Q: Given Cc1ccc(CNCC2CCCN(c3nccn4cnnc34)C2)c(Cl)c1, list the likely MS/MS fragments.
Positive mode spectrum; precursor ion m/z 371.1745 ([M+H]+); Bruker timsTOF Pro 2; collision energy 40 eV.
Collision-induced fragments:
139.032 (999, C8H8Cl+), 216.125 (132, C11H14N5+), 162.078 (78, C7H8N5+), 103.055 (45, C8H7+), 214.109 (38, C11H12N5+), 202.109 (31, C10H12N5+), 104.063 (28, C8H8+), 148.062 (27, C6H6N5+), 233.151 (24, C11H17N6+)
Ion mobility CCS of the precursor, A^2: 187.5
